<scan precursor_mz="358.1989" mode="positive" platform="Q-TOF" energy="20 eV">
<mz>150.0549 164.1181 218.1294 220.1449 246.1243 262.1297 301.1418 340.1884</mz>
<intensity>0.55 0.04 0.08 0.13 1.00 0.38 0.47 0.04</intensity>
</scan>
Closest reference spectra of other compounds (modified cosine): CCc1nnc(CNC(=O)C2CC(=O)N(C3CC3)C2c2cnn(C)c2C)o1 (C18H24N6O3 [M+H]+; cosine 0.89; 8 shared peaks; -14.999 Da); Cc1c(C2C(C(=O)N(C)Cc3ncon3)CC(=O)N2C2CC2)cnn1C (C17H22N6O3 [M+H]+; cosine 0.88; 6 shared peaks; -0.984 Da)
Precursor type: [M+H]+
Formula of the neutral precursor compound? C17H23N7O2
Elucidated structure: Cc1c(C2C(C(=O)NCc3ncn(C)n3)CC(=O)N2C2CC2)cnn1C
